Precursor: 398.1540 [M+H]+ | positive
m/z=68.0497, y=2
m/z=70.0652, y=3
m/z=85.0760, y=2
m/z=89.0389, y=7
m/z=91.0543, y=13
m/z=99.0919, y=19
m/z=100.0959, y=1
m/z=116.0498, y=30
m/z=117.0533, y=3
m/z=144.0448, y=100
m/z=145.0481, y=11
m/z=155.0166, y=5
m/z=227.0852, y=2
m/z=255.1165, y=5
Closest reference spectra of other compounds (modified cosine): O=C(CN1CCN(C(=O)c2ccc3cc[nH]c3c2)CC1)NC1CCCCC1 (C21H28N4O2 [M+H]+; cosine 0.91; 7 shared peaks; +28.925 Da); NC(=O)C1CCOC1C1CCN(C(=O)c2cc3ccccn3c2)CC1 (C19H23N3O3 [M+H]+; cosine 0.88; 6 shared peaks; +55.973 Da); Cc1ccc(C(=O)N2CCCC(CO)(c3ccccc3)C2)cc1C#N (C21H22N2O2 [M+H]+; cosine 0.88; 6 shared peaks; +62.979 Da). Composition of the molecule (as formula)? C21H23N3O3S. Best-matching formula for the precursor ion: C21H24N3O3S+. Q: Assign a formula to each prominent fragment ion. 144.0448 C9H6NO+; 116.0498 C8H6N+; 99.0919 C5H11N2+; 91.0543 C7H7+; 89.0389 C7H5+. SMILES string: c1(C)ccc(S(=O)(=O)N2CCCN(C(=O)c3c[nH]c4ccccc34)CC2)cc1. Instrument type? Bruker timsTOF Pro 2. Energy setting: 60 eV. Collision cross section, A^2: 193.0.
